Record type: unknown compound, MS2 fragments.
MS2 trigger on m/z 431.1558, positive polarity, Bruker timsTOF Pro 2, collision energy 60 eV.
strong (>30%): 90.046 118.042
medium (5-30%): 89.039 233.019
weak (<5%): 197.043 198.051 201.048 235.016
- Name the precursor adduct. [M+H]+
- Neutral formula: C23H27ClN2O2S
- Annotation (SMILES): CCCNC(=O)C1CCN(C(=O)c2ccc(CSc3ccc(Cl)cc3)cc2)CC1
